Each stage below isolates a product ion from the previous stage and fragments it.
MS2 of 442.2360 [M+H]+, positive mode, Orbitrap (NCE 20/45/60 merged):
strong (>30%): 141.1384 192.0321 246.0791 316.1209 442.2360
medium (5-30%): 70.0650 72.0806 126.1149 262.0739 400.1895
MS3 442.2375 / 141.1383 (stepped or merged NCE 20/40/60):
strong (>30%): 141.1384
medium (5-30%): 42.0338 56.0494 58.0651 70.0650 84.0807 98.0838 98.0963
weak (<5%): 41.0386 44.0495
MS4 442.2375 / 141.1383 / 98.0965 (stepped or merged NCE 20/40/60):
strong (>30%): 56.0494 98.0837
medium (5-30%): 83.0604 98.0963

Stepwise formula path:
C24H33ClN5O+, minus C16H16ClN3O gives C8H17N2+, minus C2H5N gives C6H12N+
- Neutral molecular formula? C24H32ClN5O
- Structure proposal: CC(C)N1CCN(CC#CCOC2CCN(c3ncnc4ccc(Cl)cc34)CC2)CC1
